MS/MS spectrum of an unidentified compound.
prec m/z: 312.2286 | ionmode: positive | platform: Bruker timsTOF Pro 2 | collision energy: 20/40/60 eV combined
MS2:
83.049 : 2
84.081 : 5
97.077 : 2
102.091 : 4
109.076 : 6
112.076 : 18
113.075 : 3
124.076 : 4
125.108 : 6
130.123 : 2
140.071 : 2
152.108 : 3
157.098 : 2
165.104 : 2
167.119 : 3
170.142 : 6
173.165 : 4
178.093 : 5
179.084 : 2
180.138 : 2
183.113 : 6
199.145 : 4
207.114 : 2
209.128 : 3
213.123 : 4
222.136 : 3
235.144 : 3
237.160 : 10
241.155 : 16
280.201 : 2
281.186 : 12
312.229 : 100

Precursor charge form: [M+H]+
Report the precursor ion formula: C16H30N3O3+
Deduce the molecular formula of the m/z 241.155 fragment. C12H21N2O3+
Losses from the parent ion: CH5N (methylamine) to 281.186
Based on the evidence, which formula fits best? C16H29N3O3
In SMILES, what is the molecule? CCC1CN(C(=O)C2(C(=O)NC)CCC2)CCN1CCOC
What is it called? 1-[3-ethyl-4-(2-methoxyethyl)piperazine-1-carbonyl]-N-methylcyclobutane-1-carboxamide
